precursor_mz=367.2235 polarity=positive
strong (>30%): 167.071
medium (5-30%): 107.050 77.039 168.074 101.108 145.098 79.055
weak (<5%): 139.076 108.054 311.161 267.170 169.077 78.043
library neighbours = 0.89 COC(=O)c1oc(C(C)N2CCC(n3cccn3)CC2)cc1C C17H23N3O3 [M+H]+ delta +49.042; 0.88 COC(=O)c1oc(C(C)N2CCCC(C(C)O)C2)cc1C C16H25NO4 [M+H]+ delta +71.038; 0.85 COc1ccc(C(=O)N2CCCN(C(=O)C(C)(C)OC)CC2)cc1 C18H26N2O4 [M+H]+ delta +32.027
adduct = [M+H]+
formula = C19H30N2O5
groups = ester; methoxy; tertiary amine; carbamate; piperazine; furan
smiles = COC(=O)c1oc(C(C)N2CCN(C(=O)OC(C)(C)C)C(C)C2)cc1C
instrument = Bruker timsTOF Pro 2
collision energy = stepped 20/40/60 eV
ccs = 196.7
